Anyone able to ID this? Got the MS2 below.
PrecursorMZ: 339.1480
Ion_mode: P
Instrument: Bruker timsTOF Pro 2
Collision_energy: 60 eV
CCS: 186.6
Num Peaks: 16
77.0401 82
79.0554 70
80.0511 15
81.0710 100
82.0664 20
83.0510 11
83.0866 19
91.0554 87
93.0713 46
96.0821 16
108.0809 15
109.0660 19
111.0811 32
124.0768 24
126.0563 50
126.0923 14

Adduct [M+H]+ -> M = 339.1480 - 1.0073 = 338.1407 Da
Taking C17H23ClN2O3 from the 54 candidates at 10 ppm (+3.0 ppm error, RDBE 7).
Taking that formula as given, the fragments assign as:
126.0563 C6H8NO2+, loss of C11H16ClNO
91.0554 C7H7+, loss of C10H17ClN2O3
81.0710 C6H9+, loss of C11H15ClN2O3
79.0554 C6H7+, loss of C11H17ClN2O3
77.0401 C6H5+, loss of C11H19ClN2O3; phenyl
Proposed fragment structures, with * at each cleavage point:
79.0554 *c1ccc(*)cc1
77.0401 *c1ccc(*)cc1
Result: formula C17H23ClN2O3, SMILES CC(CNC(=O)N1CCC2(CCOC2)C1)Oc1ccc(Cl)cc1
